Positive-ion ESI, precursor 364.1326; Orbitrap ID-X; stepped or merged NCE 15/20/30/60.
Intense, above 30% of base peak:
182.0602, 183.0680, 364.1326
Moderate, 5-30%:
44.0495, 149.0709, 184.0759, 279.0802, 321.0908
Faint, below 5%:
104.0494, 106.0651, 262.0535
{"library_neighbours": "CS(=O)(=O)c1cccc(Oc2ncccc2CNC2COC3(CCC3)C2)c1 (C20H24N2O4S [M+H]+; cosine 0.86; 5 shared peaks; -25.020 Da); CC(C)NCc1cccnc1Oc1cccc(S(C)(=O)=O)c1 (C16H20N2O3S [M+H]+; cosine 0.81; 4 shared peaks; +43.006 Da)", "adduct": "[M+H]+", "formula": "C17H21N3O4S", "fragments": "321.0908 C15H17N2O4S+, 279.0802 C13H15N2O3S+, 262.0535 C13H12NO3S+, 184.0759 C12H10NO+, 182.0602 C12H8NO+, 149.0709 C8H9N2O+, 44.0495 C2H6N+", "rdbe": "9", "smiles": "CC(N)CC(=O)NCc1cccnc1Oc1cccc(S(C)(=O)=O)c1"}
